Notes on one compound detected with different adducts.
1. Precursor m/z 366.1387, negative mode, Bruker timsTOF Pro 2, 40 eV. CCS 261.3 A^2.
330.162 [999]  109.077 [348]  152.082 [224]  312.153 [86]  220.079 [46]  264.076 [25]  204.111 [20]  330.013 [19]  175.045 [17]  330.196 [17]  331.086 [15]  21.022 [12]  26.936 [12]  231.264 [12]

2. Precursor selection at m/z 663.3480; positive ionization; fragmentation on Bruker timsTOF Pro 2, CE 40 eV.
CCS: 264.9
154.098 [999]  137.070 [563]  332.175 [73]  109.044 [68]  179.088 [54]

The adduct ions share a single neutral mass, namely 331.1693 from 366.1387 as [M+Cl]-; 331.1704 from 663.3480 as [2M+H]+.
Question: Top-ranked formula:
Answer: C18H22FN3O2
Question: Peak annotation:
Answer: from the [M+Cl]- precursor, 330.162 C18H21FN3O2-; 312.153 C18H19FN3O-; 220.079 C12H11FNO2-; 152.082 C7H10N3O-; 109.077 C6H9N2-
Question: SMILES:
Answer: CC(C)c1cc(C(=O)NC2(c3cccc(F)c3)CCOCC2)n[nH]1
